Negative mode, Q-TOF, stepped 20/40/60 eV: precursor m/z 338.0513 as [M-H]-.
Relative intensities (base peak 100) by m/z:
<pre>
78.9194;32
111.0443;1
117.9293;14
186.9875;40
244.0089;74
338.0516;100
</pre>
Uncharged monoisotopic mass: 339.0582. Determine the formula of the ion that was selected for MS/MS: C14H17BrN3O2-. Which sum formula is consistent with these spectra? C14H18BrN3O2. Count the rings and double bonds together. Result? 7. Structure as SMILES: CC(C)c1n[nH]c(C(=O)N(C)C(C)c2ccco2)c1Br.
